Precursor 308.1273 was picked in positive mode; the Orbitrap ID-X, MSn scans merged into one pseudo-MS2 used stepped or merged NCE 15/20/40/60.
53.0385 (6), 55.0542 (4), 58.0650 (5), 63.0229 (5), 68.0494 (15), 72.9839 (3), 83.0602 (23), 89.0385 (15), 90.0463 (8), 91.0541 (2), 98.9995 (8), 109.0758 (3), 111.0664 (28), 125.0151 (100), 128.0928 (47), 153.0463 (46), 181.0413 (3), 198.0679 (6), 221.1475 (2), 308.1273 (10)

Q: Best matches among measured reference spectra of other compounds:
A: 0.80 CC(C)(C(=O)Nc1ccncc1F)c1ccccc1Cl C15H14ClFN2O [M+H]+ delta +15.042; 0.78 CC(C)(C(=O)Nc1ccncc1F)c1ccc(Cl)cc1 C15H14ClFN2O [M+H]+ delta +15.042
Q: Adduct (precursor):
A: [M+H]+
Q: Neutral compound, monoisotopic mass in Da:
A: 307.1200
Q: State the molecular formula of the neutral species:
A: C14H18ClN5O
Q: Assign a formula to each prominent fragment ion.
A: 153.0463 C9H10Cl+; 128.0928 C4H10N5+; 125.0151 C7H6Cl+; 111.0664 C4H7N4+; 68.0494 C4H6N+
Q: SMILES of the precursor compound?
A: CC(Cc1ccccc1Cl)C(=O)NC(C)(C)c1nn[nH]n1
Q: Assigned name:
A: 3-(2-chlorophenyl)-2-methyl-N-[2-(1H-1,2,3,4-tetrazol-5-yl)propan-2-yl]propanamide
